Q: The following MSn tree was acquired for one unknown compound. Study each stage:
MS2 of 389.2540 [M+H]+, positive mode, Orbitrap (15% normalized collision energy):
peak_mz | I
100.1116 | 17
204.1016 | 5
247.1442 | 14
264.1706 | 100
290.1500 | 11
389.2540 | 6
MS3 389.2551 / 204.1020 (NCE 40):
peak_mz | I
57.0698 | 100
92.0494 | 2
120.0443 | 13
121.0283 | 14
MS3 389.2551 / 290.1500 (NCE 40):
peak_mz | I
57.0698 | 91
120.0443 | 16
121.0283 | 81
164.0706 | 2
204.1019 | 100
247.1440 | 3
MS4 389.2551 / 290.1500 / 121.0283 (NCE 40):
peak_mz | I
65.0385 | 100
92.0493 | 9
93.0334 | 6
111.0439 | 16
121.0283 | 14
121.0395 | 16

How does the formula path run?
C21H33N4O3+, minus C9H19N3O gives C12H14NO2+
C21H33N4O3+, minus C6H13N gives C15H20N3O3+
Question: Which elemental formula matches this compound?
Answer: C21H32N4O3
Question: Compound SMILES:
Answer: C1CCC(NC(=O)NCCNC(=O)c2ccc(NC(=O)C(C)(C)C)cc2)CC1
